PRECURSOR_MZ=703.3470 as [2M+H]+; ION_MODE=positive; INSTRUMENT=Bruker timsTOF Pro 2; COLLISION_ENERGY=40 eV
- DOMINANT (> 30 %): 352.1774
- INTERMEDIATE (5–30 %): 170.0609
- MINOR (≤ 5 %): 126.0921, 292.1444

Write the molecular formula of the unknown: C19H21N5O2
Elemental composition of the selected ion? C38H43N10O4+
For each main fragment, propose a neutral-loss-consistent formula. 352.1774 C19H22N5O2+, 170.0609 C11H8NO+
Structure, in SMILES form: COC1CN(C(=O)c2ccc(C3(C#N)CC3)cc2)CC1c1cn(C)nn1
